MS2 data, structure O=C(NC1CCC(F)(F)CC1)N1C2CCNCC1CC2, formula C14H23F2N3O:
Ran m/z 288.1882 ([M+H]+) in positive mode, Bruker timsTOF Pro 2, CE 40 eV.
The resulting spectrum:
77.0399 ... 0.048 / 81.0710 ... 0.130 = C6H9+ / 82.0642 ... 0.029 = C5H8N+ / 98.0965 ... 0.037 = C6H12N+ / 99.0565 ... 0.069 = C4H7N2O+ / 108.0820 ... 0.120 / 110.0975 ... 0.099 = C7H12N+ / 111.0543 ... 0.056 = C5H7N2O+ / 125.0710 ... 0.046 = C6H9N2O+ / 127.1247 ... 0.058 = C7H15N2+ / 153.1022 ... 1.000 = C8H13N2O+
CCS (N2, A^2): 249.4
